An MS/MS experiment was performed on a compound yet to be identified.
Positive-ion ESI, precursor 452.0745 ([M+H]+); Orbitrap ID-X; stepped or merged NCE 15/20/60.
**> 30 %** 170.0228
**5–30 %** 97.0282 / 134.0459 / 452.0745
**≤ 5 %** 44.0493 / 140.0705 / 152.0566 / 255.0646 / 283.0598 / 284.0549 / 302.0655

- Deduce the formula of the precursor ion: C13H19ClN7O7S+
- Which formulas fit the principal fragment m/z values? 302.0655 C10H13ClN5O4+, 170.0228 C5H5ClN5+, 134.0459 C5H4N5+, 97.0282 C5H5O2+
- Determine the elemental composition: C13H18ClN7O7S
- Which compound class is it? Nucleosides, nucleotides, and analogues / Purine nucleosides
- Please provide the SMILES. n1c(Cl)nc2c(ncn2C2OC(COS(=O)(=O)NC(=O)C(C)N)C(O)C2O)c1N
- Assigned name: Ascamycin
- Which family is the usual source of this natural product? Streptomycetaceae
